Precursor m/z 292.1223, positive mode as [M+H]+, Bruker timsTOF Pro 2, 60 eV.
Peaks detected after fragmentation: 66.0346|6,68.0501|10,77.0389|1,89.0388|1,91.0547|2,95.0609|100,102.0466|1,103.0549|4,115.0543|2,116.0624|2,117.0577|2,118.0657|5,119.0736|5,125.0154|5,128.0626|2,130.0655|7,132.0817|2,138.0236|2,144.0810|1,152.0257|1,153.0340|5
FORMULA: C15H18ClN3O
SMILES: Cc1n[nH]cc1CN1CCOC(c2ccc(Cl)cc2)C1
